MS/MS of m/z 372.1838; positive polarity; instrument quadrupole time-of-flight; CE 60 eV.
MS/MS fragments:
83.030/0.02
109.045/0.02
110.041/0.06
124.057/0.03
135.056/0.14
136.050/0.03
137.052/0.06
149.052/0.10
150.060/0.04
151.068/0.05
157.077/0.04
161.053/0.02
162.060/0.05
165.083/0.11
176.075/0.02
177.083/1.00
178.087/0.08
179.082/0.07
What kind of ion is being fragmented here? [M+H]+
Formula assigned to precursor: C19H23FN5O2+
Suggest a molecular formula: C19H22FN5O2
Ring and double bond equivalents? 11
Which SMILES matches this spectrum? CC1Cc2c(C(=O)NCCc3nc4c(F)cccc4n3C)n[nH]c2C(C)O1
